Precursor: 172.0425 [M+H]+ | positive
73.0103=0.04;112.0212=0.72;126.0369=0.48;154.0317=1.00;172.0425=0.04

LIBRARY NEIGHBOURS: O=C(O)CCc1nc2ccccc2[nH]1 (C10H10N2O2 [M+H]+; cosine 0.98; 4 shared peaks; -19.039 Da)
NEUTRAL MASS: 171.0354
FORMULA: C7H9NO2S
RDBE: 4
GROUPS: carboxylic acid; thiazole
SMILES: Cc1csc(CCC(=O)O)n1
INSTRUMENT: Orbitrap ID-X
COLLISION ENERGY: NCE 30
